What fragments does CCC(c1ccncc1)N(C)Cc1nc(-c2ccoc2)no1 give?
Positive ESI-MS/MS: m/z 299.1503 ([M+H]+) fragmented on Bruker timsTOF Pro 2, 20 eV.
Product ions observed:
80.0502(4.8) 84.0813(9.1) 108.0812(7.6) 120.0812(5.4) 121.0401(12.1) 121.0781(11.5) 135.0921(6.9) 149.1081(4.1) 150.1156(100.0) 163.1233(18.7) 164.0823(2.7) 192.0775(6.7) 220.1088(4.8) 270.1116(11.0) 299.1508(38.3)
